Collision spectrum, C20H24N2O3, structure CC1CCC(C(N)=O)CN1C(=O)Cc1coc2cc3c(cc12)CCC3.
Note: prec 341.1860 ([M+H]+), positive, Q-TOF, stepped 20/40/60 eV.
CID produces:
>30%: 143.119, 171.081, 199.076, 341.186
5-30%: 98.097, 115.055, 126.092, 128.063
CCS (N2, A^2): 185.5
